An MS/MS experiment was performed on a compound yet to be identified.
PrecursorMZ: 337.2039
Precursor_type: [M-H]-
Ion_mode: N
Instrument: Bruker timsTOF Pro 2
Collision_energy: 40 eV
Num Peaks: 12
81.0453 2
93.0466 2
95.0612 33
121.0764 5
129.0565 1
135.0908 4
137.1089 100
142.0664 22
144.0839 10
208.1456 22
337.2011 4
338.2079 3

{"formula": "C20H26N4O", "smiles": "CC(C)C(CNC(=O)CCc1c[nH]c2ccccc12)c1ccnn1C"}
